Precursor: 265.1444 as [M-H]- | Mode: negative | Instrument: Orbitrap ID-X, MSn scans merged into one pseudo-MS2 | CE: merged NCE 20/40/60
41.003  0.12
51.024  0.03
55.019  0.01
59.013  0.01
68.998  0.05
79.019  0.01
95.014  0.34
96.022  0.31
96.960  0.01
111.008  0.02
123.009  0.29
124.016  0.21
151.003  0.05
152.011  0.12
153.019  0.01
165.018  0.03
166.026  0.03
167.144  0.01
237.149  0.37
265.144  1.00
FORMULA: C15H22O4
SMILES: CCCCCCCCCC1=C(O)C(=O)C=C(O)C1=O
NAME: Homoembelin
